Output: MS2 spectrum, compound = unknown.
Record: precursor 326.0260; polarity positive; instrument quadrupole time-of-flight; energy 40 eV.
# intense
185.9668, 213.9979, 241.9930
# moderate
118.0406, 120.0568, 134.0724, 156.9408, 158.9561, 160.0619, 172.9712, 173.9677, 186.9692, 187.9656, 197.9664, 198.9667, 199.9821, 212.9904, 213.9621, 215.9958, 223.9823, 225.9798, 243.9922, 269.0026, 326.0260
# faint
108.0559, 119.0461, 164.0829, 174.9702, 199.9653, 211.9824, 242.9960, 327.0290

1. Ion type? [M+H]+
2. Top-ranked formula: C11H12BrN5O2
3. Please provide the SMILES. Cc1nc(C2CN(c3ncncc3Br)CCO2)no1
